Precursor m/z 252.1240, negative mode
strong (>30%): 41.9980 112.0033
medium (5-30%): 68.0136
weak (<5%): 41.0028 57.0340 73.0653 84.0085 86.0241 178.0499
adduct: [M-H]-
formula: C13H19NO4
smiles: CC(C)(C)OC(=O)NC1C2C=CC(C2)C1C(=O)O
instrument: Orbitrap ID-X
collision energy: NCE 60
